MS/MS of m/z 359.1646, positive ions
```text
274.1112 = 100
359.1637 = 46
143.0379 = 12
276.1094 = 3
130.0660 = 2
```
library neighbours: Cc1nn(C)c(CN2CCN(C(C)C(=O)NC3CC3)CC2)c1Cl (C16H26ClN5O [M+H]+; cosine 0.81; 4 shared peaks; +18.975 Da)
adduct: [M+H]+
formula: C19H23ClN4O
fragments: 274.1112 C15H17ClN3+; 143.0379 C6H8ClN2+
smiles: Cc1c(Cl)c(CN2Cc3ccccc3CC2C(=O)NC2CC2)nn1C
instrument: Bruker timsTOF Pro 2
collision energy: 20 eV
